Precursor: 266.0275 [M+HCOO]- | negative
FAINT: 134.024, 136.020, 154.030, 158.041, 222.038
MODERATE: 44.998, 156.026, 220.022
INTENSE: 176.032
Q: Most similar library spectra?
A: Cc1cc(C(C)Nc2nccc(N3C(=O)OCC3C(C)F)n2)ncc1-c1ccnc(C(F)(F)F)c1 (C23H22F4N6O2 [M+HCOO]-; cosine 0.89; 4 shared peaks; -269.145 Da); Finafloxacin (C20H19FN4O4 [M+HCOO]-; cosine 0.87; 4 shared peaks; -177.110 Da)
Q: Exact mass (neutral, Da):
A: 221.0300
Q: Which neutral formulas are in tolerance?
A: C6H11N3O2S2 (+0.1 ppm), C14H7NS (-2.8 ppm), C8H6F3NO3 (-3.1 ppm); 5 CHNOPSFCl formulas within 5 ppm
Q: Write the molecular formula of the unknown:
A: C8H6F3NO3
Q: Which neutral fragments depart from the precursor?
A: CH2O2 (formic acid from the adduct) to 220.022
Q: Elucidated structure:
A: O=C(O)c1cccn(CC(F)(F)F)c1=O
Q: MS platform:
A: Orbitrap ID-X
Q: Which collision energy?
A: 20% (normalized)
